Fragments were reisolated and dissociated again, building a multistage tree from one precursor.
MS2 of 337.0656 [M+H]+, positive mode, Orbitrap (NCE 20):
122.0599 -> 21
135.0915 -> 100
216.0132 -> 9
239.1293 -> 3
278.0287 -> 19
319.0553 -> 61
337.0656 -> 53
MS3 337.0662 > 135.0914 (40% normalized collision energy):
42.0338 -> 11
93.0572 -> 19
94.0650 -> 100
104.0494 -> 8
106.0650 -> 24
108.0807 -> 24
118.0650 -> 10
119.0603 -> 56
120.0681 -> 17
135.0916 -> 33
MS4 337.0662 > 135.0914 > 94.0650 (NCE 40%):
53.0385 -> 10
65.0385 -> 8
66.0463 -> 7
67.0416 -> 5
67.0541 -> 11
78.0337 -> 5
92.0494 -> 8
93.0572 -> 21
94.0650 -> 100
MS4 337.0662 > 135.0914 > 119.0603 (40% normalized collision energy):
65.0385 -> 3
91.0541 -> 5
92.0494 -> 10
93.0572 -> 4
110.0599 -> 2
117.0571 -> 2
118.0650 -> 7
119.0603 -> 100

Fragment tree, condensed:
C14H18BrN4O+ -(C6H7BrN2O)-> C8H11N2+ -(C2H3N)-> C6H8N+
C14H18BrN4O+ -(C6H7BrN2O)-> C8H11N2+ -(CH4)-> C7H7N2+
FORMULA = C14H17BrN4O
SMILES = c1ccc(C(O)CN(C)c2nc(C)nc(C)c2Br)cn1
